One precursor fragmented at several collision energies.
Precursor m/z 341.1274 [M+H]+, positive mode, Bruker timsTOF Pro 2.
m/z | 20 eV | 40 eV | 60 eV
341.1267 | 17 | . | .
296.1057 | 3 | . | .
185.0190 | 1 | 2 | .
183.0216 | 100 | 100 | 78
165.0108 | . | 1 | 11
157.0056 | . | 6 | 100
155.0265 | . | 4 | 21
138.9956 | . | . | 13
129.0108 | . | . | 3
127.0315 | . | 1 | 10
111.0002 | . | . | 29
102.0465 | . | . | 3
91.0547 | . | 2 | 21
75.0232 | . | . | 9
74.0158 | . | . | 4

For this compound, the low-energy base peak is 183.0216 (C9H8ClO2+) and the high-energy base peak is 157.0056 (C7H6ClO2+).
FRAGMENTS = 183.0216 C9H8ClO2+; 165.0108 C9H6ClO+; 157.0056 C7H6ClO2+; 155.0265 C8H8ClO+; 138.9956 C7H4ClO+; 111.0002 C6H4Cl+; 91.0547 C7H7+
FORMULA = C16H21ClN2O4
SMILES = COCC1(C(N)=O)CCCN1Cc1cc2c(cc1Cl)OCCO2
